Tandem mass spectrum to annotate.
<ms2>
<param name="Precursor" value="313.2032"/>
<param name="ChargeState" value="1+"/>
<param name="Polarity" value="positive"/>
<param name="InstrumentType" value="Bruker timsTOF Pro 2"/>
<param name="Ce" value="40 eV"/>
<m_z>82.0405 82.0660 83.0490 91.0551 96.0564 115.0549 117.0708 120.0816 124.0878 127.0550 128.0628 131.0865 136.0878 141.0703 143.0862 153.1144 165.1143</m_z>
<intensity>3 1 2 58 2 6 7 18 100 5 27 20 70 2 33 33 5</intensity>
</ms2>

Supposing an [M+H]+ ion, M works out to 313.2032 - 1.0073 = 312.1959 Da.
Elemental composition C18H24N4O (+2.9 ppm, RDBE 9), picked from 19 formulas within 10 ppm.
Formulas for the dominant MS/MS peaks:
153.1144 C7H13N4+, loss of C11H12O
143.0862 C11H11+, loss of C7H14N4O
136.0878 C7H10N3+, loss of C11H15NO
131.0865 C10H11+, loss of C8H14N4O
128.0628 C10H8+, loss of C8H17N4O
124.0878 C6H10N3+, loss of C12H15NO
120.0816 C8H10N+, loss of C10H15N3O
117.0708 C9H9+, loss of C9H16N4O
91.0551 C7H7+, loss of C11H18N4O; benzyl/tropylium
Fragment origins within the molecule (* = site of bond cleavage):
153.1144 *NCc1nnc2n1CCCC2
136.0878 *Cc1nnc2n1CCCC2
124.0878 *c1nnc2n1CCCC2
120.0816 *CNC(*)c1ccccc1
Annotated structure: [(oxolan-3-yl)(phenyl)methyl]({5H,6H,7H,8H-[1,2,4]triazolo[4,3-a]pyridin-3-yl}methyl)amine (C18H24N4O), c1ccc(C(NCc2nnc3n2CCCC3)C2CCOC2)cc1
